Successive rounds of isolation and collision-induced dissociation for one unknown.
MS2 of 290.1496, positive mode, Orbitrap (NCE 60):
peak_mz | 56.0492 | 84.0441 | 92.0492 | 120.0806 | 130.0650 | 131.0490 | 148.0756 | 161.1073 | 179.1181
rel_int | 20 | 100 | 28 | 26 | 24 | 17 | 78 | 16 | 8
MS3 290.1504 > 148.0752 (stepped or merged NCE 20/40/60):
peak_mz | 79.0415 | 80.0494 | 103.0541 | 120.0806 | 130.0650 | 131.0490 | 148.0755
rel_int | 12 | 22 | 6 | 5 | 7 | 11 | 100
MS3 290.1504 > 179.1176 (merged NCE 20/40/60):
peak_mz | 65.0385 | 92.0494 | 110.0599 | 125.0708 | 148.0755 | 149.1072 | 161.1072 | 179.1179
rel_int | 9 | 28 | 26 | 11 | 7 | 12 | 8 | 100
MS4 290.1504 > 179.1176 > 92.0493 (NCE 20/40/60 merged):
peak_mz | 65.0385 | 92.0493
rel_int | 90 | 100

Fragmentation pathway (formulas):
C15H20N3O3+ -(C6H10N2O2)-> C9H10NO+
C15H20N3O3+ -(C5H5NO2)-> C10H15N2O+ -(C4H9NO)-> C6H6N+
{"adduct": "[M+H]+", "formula": "C15H19N3O3", "smiles": "CN(C(=O)C1CCC(=O)N1)C1CCOC1c1cccnc1"}
